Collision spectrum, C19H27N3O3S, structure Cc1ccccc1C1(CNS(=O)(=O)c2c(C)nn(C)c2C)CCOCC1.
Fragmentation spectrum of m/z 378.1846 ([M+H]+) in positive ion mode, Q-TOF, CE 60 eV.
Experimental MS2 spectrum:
peak(105.070, 100) (C8H9+)
peak(109.076, 59) (C6H9N2+)
peak(110.084, 50) (C6H10N2+)
peak(111.092, 57) (C6H11N2+)
peak(125.071, 15)
peak(128.062, 51) (C10H8+)
peak(129.070, 23) (C10H9+)
peak(141.071, 17) (C11H9+)
peak(142.077, 13) (C11H10+)
peak(143.086, 22) (C11H11+)
peak(173.039, 25)
peak(190.065, 13)
